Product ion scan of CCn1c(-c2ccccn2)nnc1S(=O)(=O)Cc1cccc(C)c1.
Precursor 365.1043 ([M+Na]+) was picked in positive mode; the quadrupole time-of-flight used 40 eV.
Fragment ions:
**++ [5 to 30%]** 77.0387 103.0544
**+++ [over 30%]** 105.0700
